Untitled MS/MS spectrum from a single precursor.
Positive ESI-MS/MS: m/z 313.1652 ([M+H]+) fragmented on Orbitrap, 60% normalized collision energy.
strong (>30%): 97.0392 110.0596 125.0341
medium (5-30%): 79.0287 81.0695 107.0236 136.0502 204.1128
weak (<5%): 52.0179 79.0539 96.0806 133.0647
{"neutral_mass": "312.1586", "precursor_ion": "C17H21N4O2+", "fragments": "110.0596 C6H8NO+; 107.0236 C5H3N2O+; 79.0287 C4H3N2+", "formula": "C17H20N4O2", "rdbe": "10", "groups": "amide; pyridine; piperidine", "smiles": "Cc1cnccc1OCC1CCN(C(=O)c2cnccn2)CC1", "name": "2-(4-{[(3-methylpyridin-4-yl)oxy]methyl}piperidine-1-carbonyl)pyrazine"}
